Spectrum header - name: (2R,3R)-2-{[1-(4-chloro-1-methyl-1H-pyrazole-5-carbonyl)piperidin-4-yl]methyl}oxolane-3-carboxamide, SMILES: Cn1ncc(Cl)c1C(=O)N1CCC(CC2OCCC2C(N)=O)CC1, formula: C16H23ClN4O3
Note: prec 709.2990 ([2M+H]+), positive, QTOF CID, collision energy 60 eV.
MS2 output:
69.034 / 23
144.042 / 6
161.095 / 25
178.121 / 28
252.091 / 29
338.126 / 100
CCS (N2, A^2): 255.5
